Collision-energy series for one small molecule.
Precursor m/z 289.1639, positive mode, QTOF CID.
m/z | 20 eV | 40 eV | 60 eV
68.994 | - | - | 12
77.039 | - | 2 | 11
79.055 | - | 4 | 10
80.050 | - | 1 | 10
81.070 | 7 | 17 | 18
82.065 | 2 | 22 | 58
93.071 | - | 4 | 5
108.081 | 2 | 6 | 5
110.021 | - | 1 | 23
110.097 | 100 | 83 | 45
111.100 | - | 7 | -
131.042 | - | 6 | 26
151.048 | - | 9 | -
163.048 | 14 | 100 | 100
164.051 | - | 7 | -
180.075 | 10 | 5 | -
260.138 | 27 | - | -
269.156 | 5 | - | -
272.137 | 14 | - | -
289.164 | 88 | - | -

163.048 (C6H6F3N2+) becomes the base peak at high energy, while 110.097 (C7H12N+) holds that role at low energy.
Adduct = [M+H]+
Fragments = 272.137 C13H17F3N3+, 260.138 C12H17F3N3+, 180.075 C6H9F3N3+, 163.048 C6H6F3N2+, 131.042 C5H5F2N2+, 110.097 C7H12N+, 82.065 C5H8N+, 81.070 C6H9+
Formula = C13H19F3N4
Smiles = Cn1nc(C(F)(F)F)cc1CNC12CCCC1NCC2
